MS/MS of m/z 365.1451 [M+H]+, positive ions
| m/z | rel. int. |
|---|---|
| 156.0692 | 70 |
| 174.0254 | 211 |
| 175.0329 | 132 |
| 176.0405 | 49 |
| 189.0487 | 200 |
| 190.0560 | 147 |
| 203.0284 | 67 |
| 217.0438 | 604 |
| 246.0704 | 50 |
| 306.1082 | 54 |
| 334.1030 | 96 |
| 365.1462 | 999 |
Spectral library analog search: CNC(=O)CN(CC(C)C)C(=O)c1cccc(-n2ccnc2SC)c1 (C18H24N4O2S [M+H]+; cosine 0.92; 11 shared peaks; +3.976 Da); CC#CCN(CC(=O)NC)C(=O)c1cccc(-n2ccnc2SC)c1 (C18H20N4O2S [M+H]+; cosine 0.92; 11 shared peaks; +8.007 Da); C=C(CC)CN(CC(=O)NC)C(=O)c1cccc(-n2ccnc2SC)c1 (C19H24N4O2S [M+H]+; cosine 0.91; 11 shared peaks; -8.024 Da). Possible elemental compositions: C13H24ClF3N2O4 (+0.4 ppm), C25H17FN2 (+0.7 ppm), C17H21FN4O2S (+2.5 ppm), C16H21ClN6O2 (-10.0 ppm); 100 CHNOPSFCl formulas within 10 ppm. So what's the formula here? C17H21FN4O2S. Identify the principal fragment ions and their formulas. 334.1030 C16H17FN3O2S+; 306.1082 C15H17FN3OS+; 190.0560 C10H10N2S+; 176.0405 C9H8N2S+; 175.0329 C9H7N2S+; 156.0692 C7H9FN2O+. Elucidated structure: CNC(=O)CN(CCCF)C(=O)c1cccc(-n2ccnc2SC)c1. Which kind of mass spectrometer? Bruker timsTOF Pro 2. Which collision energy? stepped 20/40/60 eV. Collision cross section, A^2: 187.0.
